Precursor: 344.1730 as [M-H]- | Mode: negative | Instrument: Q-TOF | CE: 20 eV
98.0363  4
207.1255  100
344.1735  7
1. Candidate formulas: C9H25ClFN9O2 (-0.3 ppm), C17H23N5O3 (+0.5 ppm), C17H26ClF2N3 (+5.6 ppm), C12H29F2N5S2 (-8.6 ppm); 37 CHNOPSFCl formulas within 10 ppm
2. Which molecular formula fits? C17H23N5O3
3. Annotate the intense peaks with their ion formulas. 207.1255 C10H15N4O-; 98.0363 C3H4N3O-
4. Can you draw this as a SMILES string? Cn1c(C2C(C3CC3)CCN2C(=O)NCCc2ccco2)n[nH]c1=O
